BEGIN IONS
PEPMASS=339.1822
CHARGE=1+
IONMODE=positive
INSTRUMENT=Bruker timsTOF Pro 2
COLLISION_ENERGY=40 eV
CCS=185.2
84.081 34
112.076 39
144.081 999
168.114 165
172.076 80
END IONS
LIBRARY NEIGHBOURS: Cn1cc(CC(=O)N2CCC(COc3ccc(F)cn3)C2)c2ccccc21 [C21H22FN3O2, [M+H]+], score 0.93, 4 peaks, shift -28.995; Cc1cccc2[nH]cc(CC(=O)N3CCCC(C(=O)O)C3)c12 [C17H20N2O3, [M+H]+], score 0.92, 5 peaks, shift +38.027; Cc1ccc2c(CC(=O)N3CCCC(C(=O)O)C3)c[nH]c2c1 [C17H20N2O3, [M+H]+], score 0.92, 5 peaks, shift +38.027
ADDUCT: [M+H]+
FORMULA: C19H22N4O2
DIAGNOSTIC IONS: 84.081 = tetrahydropyridinium (piperidine type)
SMILES: Cc1cccc2[nH]cc(CC(=O)N3CCC(c4nc(C)no4)CC3)c12
